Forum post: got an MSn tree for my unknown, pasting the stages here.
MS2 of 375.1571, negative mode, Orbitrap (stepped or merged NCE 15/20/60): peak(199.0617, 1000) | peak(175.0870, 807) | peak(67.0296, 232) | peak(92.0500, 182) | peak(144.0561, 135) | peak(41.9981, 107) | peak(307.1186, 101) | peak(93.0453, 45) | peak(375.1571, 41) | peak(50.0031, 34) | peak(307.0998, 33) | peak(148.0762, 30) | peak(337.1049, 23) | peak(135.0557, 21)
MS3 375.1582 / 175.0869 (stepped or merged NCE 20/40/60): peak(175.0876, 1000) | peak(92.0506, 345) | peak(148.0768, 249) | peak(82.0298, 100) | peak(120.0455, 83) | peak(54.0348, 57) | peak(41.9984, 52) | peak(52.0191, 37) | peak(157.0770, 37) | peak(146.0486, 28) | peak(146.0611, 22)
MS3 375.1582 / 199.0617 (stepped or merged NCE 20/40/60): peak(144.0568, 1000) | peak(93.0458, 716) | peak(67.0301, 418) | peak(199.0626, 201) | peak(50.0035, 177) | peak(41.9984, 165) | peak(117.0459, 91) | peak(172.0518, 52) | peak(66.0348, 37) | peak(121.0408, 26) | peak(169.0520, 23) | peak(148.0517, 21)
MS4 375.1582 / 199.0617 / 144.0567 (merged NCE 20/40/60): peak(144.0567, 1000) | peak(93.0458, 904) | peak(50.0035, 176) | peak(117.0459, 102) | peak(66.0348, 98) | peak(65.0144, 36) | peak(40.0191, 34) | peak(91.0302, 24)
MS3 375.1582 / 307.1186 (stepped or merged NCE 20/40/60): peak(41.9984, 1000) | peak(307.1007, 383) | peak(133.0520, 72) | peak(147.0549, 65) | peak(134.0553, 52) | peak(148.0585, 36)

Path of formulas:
C20H19N6O2-, minus C10H8N4O gives C10H11N2O-
C20H19N6O2-, minus C10H12N2O gives C10H7N4O-, minus C2HNO gives C8H6N3-
C20H19N6O2-, minus C3H4N2 gives C17H15N4O2-
ADDUCT: [M-H]-
FORMULA: C20H20N6O2
SMILES: C1(NC(=O)c2cccc(NC(=O)NCc3cccnc3-n3ccnc3)c2)CC1
